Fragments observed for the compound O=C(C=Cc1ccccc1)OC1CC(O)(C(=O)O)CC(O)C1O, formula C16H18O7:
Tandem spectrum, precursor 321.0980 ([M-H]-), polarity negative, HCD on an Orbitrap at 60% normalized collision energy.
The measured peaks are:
	81.034	3
	83.049	8
	93.034	18
	103.055	10
	111.044	17
	147.044	100
	155.034	5
	173.044	3
